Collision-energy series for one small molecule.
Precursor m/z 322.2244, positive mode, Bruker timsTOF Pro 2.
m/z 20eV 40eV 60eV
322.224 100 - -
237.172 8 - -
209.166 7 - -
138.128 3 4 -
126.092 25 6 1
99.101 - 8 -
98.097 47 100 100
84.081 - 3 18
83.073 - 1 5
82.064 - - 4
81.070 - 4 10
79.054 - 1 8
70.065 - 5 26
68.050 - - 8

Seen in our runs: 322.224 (C16H28N5O2+) tops the low-energy scan, 98.097 (C6H12N+) tops the high-energy scan.
Adduct	[M+H]+
Formula	C16H27N5O2
Smiles	CCN(CC(=O)NC1CCCCC1n1cc(CO)nn1)C1CC1
